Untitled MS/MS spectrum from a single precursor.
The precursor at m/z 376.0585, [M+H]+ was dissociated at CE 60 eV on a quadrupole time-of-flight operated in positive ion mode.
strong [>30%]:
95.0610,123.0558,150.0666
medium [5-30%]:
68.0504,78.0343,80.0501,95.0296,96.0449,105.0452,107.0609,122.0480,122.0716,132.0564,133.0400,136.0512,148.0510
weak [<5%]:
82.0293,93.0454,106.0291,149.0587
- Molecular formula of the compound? C14H12F3N3O4S
- Connectivity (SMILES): O=c1[nH]cnc2c1CCN(S(=O)(=O)c1cccc(OC(F)(F)F)c1)C2
